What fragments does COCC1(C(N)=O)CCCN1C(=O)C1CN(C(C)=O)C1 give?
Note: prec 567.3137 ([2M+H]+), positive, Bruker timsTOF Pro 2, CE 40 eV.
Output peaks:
114.0923: 66 <C6H12NO+>,
136.0761: 2 <C8H10NO+>,
148.0773: 4 <C9H10NO+>,
159.1139: 2 <C7H15N2O2+>,
168.1027: 27 <C9H14NO2+>,
171.1133: 38 <C8H15N2O2+>,
180.1033: 21 <C10H14NO2+>,
181.0980: 12 <C9H13N2O2+>,
196.0975: 13 <C10H14NO3+>,
197.1290: 6 <C10H17N2O2+>,
213.1240: 4 <C10H17N2O3+>,
225.1237: 4 <C11H17N2O3+>,
239.1400: 99 <C12H19N2O3+>,
252.1343: 5 <C12H18N3O3+>,
284.1617: 100 <C13H22N3O4+>
Collision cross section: 229.4
